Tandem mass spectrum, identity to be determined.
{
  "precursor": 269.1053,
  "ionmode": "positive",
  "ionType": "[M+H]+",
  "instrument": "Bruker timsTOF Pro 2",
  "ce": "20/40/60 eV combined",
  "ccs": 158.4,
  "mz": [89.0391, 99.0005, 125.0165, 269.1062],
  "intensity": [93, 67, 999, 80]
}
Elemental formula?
C13H17ClN2O2
Translate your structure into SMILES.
NC1CCN(C(=O)COCc2ccccc2Cl)C1
Identified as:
1-[(3R)-3-aminopyrrolidin-1-yl]-2-[(2-chlorophenyl)methoxy]ethan-1-one
